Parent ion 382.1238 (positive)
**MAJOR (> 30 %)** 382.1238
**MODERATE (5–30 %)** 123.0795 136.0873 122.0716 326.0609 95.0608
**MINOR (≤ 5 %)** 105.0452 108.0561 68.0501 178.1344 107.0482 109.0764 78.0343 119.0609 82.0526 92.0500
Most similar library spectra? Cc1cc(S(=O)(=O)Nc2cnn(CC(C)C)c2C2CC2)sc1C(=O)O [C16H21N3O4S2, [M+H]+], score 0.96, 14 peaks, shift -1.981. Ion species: [M+H]+. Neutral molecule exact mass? 381.1159. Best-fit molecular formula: C17H20FN3O4S. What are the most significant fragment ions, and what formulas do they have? 326.0609 C13H13FN3O4S+; 136.0873 C7H10N3+; 122.0716 C6H8N3+; 105.0452 C6H5N2+. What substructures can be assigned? carboxylic acid, sulfonamide, benzene ring, pyrazole, aryl fluoride. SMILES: CC(C)Cn1ncc(NS(=O)(=O)c2ccc(C(=O)O)c(F)c2)c1C1CC1. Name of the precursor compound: 4-{[5-cyclopropyl-1-(2-methylpropyl)-1H-pyrazol-4-yl]sulfamoyl}-2-fluorobenzoic acid. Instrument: Bruker timsTOF Pro 2. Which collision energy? 20/40/60 eV combined. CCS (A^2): 189.8.
